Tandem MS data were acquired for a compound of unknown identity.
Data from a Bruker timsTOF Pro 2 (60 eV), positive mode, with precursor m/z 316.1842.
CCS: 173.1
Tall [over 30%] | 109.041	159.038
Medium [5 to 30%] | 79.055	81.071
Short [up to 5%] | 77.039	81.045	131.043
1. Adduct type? [M+H]+
2. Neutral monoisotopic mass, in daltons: 315.1758
3. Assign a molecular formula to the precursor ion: C15H24F2N3O2+
4. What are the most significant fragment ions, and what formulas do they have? 159.038 C6H5F2N2O+, 81.071 C6H9+, 79.055 C6H7+
5. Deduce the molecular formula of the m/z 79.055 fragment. C6H7+
6. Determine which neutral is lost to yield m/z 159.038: C9H19NO
7. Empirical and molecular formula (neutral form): C15H23F2N3O2
8. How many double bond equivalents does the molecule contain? 5
9. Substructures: amide, alcohol, pyrazole
10. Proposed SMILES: Cc1cc(C(=O)NC(C(C)C)C2(CO)CCC2)nn1C(F)F
11. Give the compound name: 1-(difluoromethyl)-N-{1-[1-(hydroxymethyl)cyclobutyl]-2-methylpropyl}-5-methyl-1H-pyrazole-3-carboxamide
